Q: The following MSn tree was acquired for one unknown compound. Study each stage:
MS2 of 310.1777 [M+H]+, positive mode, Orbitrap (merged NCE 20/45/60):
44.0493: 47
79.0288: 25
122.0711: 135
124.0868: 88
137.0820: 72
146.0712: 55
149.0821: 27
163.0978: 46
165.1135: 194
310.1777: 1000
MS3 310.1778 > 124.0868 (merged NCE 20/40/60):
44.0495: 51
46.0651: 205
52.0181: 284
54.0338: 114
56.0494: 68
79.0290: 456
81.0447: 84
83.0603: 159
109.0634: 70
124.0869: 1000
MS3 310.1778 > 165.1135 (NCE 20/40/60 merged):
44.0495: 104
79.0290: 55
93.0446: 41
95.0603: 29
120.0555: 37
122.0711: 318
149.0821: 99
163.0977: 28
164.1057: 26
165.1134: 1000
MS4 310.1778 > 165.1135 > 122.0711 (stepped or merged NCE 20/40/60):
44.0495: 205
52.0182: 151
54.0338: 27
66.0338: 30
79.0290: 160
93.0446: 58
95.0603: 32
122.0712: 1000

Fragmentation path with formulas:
C16H20N7+ -(C10H10N4)-> C6H10N3+
C16H20N7+ -(C8H7N3)-> C8H13N4+ -(C2H5N)-> C6H8N3+
Formula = C16H19N7
Name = 3-{4-[6-(dimethylamino)pyridazin-3-yl]piperazin-1-yl}pyridine-4-carbonitrile
Smiles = CN(C)c1ccc(N2CCN(c3cnccc3C#N)CC2)nn1
